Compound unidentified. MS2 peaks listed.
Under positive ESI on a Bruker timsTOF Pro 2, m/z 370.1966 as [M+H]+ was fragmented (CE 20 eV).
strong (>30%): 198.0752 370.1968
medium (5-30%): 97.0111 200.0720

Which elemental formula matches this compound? C18H28FN3O2S
SMILES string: CN(CC(O)CN1CCCC1=O)CC1CC(F)CN1Cc1cccs1
